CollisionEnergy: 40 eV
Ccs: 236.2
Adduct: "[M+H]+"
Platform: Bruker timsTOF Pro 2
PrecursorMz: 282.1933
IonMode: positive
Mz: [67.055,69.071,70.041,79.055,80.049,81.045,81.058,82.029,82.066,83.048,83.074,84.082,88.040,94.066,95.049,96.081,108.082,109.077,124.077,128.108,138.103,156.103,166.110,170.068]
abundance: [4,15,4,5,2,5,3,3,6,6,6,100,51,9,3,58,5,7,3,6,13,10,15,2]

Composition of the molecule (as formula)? C13H23N5O2. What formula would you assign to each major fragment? 96.081 C6H10N+, 88.040 C3H6NO2+, 84.082 C5H10N+. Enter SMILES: C=CC(C)C(NCc1nnnn1C(C)(C)C)C(=O)OC.
